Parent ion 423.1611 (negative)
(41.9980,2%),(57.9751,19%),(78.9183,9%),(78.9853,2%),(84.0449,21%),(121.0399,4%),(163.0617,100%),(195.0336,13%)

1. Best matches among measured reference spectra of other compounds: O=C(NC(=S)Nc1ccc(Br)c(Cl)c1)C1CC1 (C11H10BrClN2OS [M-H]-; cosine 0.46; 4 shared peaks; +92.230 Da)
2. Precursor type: [M-H]-
3. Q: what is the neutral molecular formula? C21H24N6O2S
4. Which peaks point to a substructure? 41.9980 = cyanate
5. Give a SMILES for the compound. O=C(NCCc1c[nH]c2ccccc12)C1CCCN1c1nnc(N2CCCC2=O)s1
6. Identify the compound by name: N-[2-(1H-indol-3-yl)ethyl]-1-[5-(2-oxopyrrolidin-1-yl)-1,3,4-thiadiazol-2-yl]pyrrolidine-2-carboxamide
7. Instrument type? Orbitrap ID-X
8. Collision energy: 60% (normalized)
